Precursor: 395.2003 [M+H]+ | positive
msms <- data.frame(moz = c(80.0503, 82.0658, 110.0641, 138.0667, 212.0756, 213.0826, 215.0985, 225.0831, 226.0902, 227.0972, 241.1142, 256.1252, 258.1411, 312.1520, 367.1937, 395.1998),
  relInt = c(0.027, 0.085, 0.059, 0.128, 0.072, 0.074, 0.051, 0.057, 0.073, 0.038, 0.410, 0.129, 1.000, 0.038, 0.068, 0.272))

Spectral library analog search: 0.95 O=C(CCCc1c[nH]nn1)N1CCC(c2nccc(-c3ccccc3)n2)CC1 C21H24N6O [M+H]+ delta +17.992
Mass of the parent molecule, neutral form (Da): 394.1917
Formula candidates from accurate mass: C12H26N8O7 (+1.5 ppm), C21H23FN6O (+3.3 ppm), C11H29F3N8S2 (+5.5 ppm), C17H32Cl2N4O2 (+7.1 ppm), C15H28ClFN6O3 (+8.8 ppm); 87 CHNOPSFCl formulas within 10 ppm
Which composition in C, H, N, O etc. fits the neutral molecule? C21H23FN6O
What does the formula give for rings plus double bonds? 13
Top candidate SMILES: O=C(CCCc1c[nH]nn1)N1CCC(c2nccc(-c3ccc(F)cc3)n2)CC1
Instrument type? Bruker timsTOF Pro 2
Which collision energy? stepped 20/40/60 eV
CCS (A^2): 199.1
